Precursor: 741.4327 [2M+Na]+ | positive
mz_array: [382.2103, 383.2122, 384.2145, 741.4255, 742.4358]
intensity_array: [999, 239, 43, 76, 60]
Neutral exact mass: 359.2209
Which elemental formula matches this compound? C20H29N3O3
Instrument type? Bruker timsTOF Pro 2
Which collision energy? 20 eV
CCS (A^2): 281.2
